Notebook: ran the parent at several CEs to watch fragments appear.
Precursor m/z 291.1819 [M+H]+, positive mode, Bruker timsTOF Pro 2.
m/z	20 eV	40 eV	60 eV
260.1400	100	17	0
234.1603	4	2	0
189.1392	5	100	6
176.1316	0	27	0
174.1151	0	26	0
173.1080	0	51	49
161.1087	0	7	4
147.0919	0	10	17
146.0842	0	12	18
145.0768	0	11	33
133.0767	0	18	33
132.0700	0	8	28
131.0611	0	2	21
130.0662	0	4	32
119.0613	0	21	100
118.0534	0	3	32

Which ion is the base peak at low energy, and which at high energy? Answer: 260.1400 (C14H18N3O2+) and 119.0613 (C7H7N2+), respectively.
Interpreted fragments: 260.1400 C14H18N3O2+; 189.1392 C12H17N2+; 176.1316 C11H16N2+; 174.1151 C11H14N2+; 173.1080 C11H13N2+; 147.0919 C9H11N2+; 146.0842 C9H10N2+; 145.0768 C9H9N2+
Elemental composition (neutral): C15H22N4O2
Best-matching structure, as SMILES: CNC(=O)NC(=O)CNc1ccccc1N1CCCCC1
